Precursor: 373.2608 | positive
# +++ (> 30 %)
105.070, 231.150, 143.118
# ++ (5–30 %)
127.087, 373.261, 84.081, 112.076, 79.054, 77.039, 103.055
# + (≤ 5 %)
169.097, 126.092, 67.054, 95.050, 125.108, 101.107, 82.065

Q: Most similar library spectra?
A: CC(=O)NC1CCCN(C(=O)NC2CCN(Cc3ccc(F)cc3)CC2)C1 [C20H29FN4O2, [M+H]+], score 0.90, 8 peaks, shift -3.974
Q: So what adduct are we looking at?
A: [M+H]+
Q: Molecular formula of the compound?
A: C21H32N4O2
Q: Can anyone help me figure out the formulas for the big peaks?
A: 231.150 C14H19N2O+, 143.118 C7H15N2O+, 127.087 C6H11N2O+, 105.070 C8H9+, 84.081 C5H10N+
Q: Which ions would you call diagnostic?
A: 84.081 = tetrahydropyridinium (piperidine type), 77.039 = phenyl
Q: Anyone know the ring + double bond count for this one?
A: 8
Q: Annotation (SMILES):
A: CNC(=O)C1CCCC1NC(=O)NC1CCN(C(C)c2ccccc2)CC1
Q: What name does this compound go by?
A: N-methyl-2-({[1-(1-phenylethyl)piperidin-4-yl]carbamoyl}amino)cyclopentane-1-carboxamide
Q: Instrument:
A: Bruker timsTOF Pro 2
Q: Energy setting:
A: 20/40/60 eV combined
Q: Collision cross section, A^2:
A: 195.0
